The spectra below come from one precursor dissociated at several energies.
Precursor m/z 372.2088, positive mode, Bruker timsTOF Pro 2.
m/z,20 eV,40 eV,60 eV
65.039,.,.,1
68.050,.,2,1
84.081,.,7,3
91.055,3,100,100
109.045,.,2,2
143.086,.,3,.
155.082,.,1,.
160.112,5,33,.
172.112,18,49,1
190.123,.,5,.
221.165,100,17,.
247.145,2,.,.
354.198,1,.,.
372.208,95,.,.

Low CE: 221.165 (C13H21N2O+) most intense. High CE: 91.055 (C7H7+) most intense.
{"adduct": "[M+H]+", "formula": "C21H26FN3O2", "smiles": "CN(CC1(O)CCN(Cc2ccccc2)C1)C(=O)NCc1cccc(F)c1"}
